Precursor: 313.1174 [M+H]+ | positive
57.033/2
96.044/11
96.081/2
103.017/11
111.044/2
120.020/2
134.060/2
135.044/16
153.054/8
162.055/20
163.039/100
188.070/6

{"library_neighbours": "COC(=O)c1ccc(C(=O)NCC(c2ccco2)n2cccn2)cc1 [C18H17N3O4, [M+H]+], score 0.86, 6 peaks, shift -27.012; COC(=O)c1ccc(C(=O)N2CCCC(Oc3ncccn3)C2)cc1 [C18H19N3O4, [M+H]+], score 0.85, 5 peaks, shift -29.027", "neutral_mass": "312.1110", "candidate_formulas": "C12H16F4N2O3 (+1.3 ppm), C9H17F5N2O4 (-2.3 ppm), C17H16N2O4 (-2.8 ppm), C6H17F4N6O2P (+4.6 ppm); 26 CHNOPSFCl formulas within 5 ppm", "formula": "C17H16N2O4", "groups": "ester, amide, methoxy, benzene ring, pyridine", "smiles": "O(C)C(=O)c1ccc(C(=O)N2CC(Oc3cccnc3)C2)cc1", "instrument": "Orbitrap ID-X", "collision_energy": "NCE 60"}
